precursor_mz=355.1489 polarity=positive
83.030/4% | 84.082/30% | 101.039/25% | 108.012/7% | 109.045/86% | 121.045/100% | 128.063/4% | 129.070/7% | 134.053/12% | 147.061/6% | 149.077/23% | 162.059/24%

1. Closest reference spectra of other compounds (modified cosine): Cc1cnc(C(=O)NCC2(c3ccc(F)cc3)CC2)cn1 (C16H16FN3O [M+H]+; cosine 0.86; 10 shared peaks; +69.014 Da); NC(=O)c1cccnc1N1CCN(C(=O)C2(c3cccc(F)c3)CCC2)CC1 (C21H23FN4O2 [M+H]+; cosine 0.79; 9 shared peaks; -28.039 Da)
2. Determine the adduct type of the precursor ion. [M+H]+
3. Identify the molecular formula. C17H23FN2O3S
4. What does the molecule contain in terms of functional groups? amide, sulfonamide, benzene ring, piperidine, aryl fluoride
5. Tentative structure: CS(=O)(=O)N1CCCC(C(=O)NC2(c3ccc(F)cc3)CCC2)C1
6. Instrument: Bruker timsTOF Pro 2
7. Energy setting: 60 eV
8. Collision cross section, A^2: 175.1
